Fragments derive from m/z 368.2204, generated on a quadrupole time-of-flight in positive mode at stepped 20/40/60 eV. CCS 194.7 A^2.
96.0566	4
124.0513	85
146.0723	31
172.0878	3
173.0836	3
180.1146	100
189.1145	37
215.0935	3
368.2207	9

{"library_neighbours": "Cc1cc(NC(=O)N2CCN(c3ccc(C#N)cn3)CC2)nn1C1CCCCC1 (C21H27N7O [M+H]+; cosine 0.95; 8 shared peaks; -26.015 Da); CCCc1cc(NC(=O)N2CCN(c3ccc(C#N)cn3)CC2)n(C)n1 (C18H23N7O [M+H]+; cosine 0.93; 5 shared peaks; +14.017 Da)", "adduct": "[M+H]+", "formula": "C19H25N7O", "smiles": "CCC(C)n1nc(NC(=O)N2CCN(c3ncccc3C#N)CC2)cc1C", "name": "N-[1-(butan-2-yl)-5-methyl-1H-pyrazol-3-yl]-4-(3-cyanopyridin-2-yl)piperazine-1-carboxamide"}
